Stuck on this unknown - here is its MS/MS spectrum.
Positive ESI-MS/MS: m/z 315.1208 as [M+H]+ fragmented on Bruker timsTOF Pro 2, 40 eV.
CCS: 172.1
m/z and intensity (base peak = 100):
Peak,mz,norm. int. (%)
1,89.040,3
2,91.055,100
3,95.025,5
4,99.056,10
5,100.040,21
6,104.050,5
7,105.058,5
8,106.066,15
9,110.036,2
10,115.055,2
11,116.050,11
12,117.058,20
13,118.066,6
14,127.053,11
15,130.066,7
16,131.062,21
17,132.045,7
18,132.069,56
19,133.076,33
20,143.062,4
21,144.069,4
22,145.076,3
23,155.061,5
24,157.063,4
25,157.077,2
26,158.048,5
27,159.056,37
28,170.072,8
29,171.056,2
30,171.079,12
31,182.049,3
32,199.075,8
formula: C14H14N6O3
smiles: COC(=O)Cc1nnn(Cc2nc(Cc3ccccc3)no2)n1
